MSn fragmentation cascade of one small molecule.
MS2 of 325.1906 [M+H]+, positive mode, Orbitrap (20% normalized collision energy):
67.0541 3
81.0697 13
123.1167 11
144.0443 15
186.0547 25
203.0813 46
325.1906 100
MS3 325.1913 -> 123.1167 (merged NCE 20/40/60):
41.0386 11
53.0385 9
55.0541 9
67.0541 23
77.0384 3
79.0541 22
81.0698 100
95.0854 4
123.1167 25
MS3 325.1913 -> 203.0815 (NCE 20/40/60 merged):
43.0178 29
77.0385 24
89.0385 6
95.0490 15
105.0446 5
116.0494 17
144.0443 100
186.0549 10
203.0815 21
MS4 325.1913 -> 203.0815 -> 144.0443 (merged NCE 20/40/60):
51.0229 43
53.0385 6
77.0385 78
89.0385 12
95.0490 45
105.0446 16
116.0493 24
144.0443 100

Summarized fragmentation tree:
C20H25N2O2+ -(C11H10N2O2)-> C9H15+
C20H25N2O2+ -(C9H14)-> C11H11N2O2+ -(C2H5NO)-> C9H6NO+
1. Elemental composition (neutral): C20H24N2O2
2. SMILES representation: Cc1onc(-c2ccccc2)c1C(=O)NC(C)C1CC2CCC1C2
3. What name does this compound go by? N-(1-bicyclo[2.2.1]hept-2-ylethyl)-5-methyl-3-phenyl-4-isoxazolecarboxamide
